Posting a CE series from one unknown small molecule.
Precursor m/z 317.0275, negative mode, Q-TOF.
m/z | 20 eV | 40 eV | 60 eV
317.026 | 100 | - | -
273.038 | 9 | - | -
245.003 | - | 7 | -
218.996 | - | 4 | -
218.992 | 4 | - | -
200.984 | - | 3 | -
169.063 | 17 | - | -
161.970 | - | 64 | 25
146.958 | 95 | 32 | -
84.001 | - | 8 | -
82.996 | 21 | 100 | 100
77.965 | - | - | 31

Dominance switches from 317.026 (C11H13N2O5S2-) to 82.996 (C4H3S-) across the collision energy range.
1. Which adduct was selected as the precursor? [M-H]-
2. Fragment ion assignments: 169.063 C7H9N2O3-, 161.970 C4H4NO2S2-, 146.958 C4H3O2S2-, 82.996 C4H3S-, 77.965 NO2S-
3. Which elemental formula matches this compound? C11H14N2O5S2
4. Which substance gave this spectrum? (1s,3s)-3-[2-(thiophene-2-sulfonamido)acetamido]cyclobutane-1-carboxylic acid
5. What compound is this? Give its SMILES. O=C(CNS(=O)(=O)c1cccs1)NC1CC(C(=O)O)C1
